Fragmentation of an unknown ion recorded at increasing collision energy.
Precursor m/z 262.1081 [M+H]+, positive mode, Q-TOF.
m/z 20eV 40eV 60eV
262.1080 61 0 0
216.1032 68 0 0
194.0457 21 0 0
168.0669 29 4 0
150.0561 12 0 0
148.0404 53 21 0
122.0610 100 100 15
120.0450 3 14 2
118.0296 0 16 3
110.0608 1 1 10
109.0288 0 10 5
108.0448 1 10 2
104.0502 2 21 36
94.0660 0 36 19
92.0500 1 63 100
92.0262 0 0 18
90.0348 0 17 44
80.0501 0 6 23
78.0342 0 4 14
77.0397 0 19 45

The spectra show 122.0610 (C7H8NO+) as the strongest signal at low energy, with 92.0500 (C6H6N+) taking its place at high energy.
What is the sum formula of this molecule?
C14H15NO4
What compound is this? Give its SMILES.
O=C(O)COc1cccc(NC(=O)C2CC=CC2)c1
Identified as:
2-[3-(cyclopent-3-ene-1-amido)phenoxy]acetic acid
